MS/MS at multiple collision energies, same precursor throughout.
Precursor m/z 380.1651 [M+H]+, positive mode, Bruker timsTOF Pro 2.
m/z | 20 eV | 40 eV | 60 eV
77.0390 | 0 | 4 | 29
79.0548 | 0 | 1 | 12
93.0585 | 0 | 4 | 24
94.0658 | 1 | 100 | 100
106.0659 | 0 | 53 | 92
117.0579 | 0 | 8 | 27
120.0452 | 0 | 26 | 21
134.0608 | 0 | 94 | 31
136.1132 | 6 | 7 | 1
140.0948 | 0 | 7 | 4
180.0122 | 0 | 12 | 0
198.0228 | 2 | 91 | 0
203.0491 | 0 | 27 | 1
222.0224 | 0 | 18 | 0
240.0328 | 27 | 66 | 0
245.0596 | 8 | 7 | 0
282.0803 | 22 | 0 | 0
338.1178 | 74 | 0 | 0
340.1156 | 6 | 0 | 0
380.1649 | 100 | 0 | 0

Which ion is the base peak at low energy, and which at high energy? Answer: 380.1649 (C18H26N3O4S+) and 94.0658 (C6H8N+), respectively.
- Determine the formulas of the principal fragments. 338.1178 C15H20N3O4S+; 222.0224 C10H8NO3S+; 198.0228 C8H8NO3S+; 180.0122 C8H6NO2S+; 134.0608 C8H8NO+; 120.0452 C7H6NO+; 117.0579 C8H7N+; 106.0659 C7H8N+
- Composition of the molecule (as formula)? C18H25N3O4S
- Propose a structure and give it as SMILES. c1(N(C(=O)CS(=O)(=O)Cc2nc(C(C)(C)C)no2)C(C)C)ccccc1
